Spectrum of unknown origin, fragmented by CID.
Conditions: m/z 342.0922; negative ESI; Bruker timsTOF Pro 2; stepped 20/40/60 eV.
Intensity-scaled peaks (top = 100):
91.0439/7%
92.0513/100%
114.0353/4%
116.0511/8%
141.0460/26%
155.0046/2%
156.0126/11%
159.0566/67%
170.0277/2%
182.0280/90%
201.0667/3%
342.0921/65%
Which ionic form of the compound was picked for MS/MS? [M-H]-
Formula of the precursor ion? C17H16N3O3S-
For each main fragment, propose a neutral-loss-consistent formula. 182.0280 C8H8NO2S-, 159.0566 C9H7N2O-, 92.0513 C6H6N-
Formula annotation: C17H17N3O3S
Structure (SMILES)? O=C(NCCS(=O)(=O)Nc1ccccc1)c1cccc2cc[nH]c12
